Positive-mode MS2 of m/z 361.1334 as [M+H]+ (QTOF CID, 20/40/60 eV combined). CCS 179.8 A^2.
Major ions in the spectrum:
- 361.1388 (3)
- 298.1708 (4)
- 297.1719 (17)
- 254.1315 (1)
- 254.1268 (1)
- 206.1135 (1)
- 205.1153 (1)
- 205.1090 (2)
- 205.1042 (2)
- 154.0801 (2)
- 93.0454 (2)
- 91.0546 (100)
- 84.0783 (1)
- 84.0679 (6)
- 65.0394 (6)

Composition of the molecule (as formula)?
C17H20N4O3S
Candidate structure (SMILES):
O=S(=O)(Cc1ccccc1)N1CCN(C(=O)c2cnc(C)cn2)CC1
